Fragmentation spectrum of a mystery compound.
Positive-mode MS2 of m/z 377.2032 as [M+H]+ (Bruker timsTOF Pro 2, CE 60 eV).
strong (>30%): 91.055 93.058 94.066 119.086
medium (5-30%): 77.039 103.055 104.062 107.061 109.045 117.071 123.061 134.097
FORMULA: C24H25FN2O
SMILES: C(CC(=O)N(Cc1ccc(CC)cc1)Cc1cccnc1)c1ccccc1F
